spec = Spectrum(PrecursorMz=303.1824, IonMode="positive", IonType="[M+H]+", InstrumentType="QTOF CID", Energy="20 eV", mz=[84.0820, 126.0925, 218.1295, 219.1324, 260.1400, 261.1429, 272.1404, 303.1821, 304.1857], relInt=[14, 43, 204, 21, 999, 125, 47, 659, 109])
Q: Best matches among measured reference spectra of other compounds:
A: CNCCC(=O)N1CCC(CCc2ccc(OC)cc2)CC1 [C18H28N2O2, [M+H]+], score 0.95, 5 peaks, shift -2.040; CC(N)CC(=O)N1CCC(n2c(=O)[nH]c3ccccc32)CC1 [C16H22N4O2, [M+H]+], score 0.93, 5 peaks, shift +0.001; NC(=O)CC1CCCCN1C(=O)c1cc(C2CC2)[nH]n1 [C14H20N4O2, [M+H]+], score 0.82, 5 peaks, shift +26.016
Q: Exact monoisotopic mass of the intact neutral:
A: 302.1743
Q: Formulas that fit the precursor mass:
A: C13H23FN4O3 (-1.0 ppm), C16H22N4O2 (+2.8 ppm), C11H23ClN8 (+5.6 ppm), C9H19FN10O (+7.9 ppm), C11H20F2N8 (-9.2 ppm); 17 CHNOPSFCl formulas within 10 ppm
Q: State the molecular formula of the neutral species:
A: C16H22N4O2
Q: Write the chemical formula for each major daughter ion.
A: 272.1404 C15H18N3O2+; 260.1400 C14H18N3O2+; 218.1295 C12H16N3O+; 126.0925 C7H12NO+
Q: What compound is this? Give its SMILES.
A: CNCCC(=O)N1CCC(n2c(=O)[nH]c3ccccc32)CC1
